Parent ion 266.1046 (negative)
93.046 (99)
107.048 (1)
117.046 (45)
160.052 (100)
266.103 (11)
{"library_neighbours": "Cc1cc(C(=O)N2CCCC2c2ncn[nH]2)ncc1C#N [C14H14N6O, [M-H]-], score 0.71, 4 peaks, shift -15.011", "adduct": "[M-H]-", "neutral_mass": "267.1120", "candidate_formulas": "C10H18FNO6 (+0.2 ppm), C14H13N5O (-0.5 ppm), C14H21NS2 (+1.3 ppm), C14H18FNOS (+9.6 ppm); 16 CHNOPSFCl formulas within 10 ppm", "formula": "C14H13N5O", "fragments": "160.052 C8H6N3O-; 117.046 C7H5N2-; 93.046 C5H5N2-", "groups": "amide; pyridine; imidazole; pyrazole", "smiles": "C1CN(C(=O)c2cnn3ccccc23)Cc2[nH]cnc21", "instrument": "Bruker timsTOF Pro 2", "collision_energy": "20/40/60 eV combined", "ccs": "161.6"}
